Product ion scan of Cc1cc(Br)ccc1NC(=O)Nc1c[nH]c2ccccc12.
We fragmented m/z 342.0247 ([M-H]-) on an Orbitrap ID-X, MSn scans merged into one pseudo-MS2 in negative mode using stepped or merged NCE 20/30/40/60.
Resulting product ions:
78.9186 / 3 <Br->
102.0349 / 5 <C7H4N->
129.0457 / 4 <C8H5N2->
131.0612 / 100 <C8H7N2->
157.0405 / 8 <C9H5N2O->
342.0247 / 21 <C16H13BrN3O->
